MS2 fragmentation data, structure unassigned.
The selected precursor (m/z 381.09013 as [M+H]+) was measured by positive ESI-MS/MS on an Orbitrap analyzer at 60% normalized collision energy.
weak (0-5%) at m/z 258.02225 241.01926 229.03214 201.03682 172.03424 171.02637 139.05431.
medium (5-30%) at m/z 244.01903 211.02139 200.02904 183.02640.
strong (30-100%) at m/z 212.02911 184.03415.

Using [M+H]+, the arithmetic 381.09013 - 1.0073 gives 380.0829 Da for M.
Accurate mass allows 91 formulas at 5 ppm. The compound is C20H16N2O4S (-0.6 ppm, 14 rings plus double bonds).
Peak-by-peak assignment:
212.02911 C13H8OS+, loss of C7H9N2O3
211.02139 C13H7OS+, loss of C7H10N2O3
200.02904 C12H8OS+, loss of C8H9N2O3
184.03415 C12H8S+, loss of C8H9N2O4
183.02640 C12H7S+, loss of C8H10N2O4
Compound: RN-18. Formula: C20H16N2O4S. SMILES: c1(C(=O)Nc2ccccc2OC)ccccc1Sc1ccc([N+](=O)[O-])cc1.
Structural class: Benzene and substituted derivatives / Anilides
